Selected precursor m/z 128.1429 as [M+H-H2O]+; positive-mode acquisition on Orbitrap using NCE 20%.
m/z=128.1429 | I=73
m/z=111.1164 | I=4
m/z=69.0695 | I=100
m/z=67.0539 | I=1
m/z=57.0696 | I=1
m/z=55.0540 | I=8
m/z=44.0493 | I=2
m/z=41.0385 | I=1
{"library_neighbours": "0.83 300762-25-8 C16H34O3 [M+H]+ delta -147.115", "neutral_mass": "145.1467", "formula": "C8H19NO", "fragments": "111.1164 C8H15+, 69.0695 C5H9+, 55.0540 C4H7+", "class": "Alcohols and polyols", "groups": "alcohol; primary amine", "smiles": "CC(N)CCCC(C)(C)O", "name": "heptaminol"}
